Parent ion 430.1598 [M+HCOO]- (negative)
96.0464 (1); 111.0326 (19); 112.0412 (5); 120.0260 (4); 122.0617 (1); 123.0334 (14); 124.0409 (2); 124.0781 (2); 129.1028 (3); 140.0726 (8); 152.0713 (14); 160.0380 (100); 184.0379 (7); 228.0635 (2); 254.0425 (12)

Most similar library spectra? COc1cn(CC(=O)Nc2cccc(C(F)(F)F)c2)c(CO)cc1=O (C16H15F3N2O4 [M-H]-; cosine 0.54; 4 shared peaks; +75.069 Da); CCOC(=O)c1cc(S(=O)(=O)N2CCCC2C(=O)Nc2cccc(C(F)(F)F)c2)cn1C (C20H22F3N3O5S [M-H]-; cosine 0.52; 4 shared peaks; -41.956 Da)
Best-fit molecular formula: C18H22F3N3O3
Deduce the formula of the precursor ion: C19H23F3N3O5-
Main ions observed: 184.0379 C9H5F3N-; 160.0380 C7H5F3N-; 152.0713 C8H10NO2-; 120.0260 C7H3FN-; 111.0326 C5H5NO2-
Present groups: amide; lactam; benzene ring; trifluoromethyl
Structure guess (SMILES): CCNC(=O)CN(CC)C(=O)C1CC(=O)N(c2cccc(C(F)(F)F)c2)C1
MS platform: Bruker timsTOF Pro 2
Energy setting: 60 eV
Collision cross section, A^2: 198.7
